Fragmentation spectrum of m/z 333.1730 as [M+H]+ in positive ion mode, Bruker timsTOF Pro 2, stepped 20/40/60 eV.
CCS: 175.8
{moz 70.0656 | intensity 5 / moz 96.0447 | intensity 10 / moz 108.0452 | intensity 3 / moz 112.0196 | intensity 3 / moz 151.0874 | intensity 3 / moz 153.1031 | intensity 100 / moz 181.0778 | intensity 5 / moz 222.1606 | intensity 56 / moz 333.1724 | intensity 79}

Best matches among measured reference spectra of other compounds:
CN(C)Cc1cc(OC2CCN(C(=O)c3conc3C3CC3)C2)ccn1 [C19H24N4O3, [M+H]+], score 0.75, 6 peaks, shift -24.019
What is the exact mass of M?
332.1649
Which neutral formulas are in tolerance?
C16H28O5S (-0.1 ppm), C17H21FN4O2 (+2.6 ppm), C20H20N4O (+6.1 ppm), C14H22F6N2 (-9.0 ppm); 41 CHNOPSFCl formulas within 10 ppm
Top-ranked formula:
C17H21FN4O2
Fragment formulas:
222.1606 C12H20N3O+; 181.0778 C9H10FN2O+; 96.0447 C5H6NO+; 70.0656 C4H8N+
Suggested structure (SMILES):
CN(C)Cc1cc(OC2CCN(C(=O)c3cc(F)c[nH]3)C2)ccn1
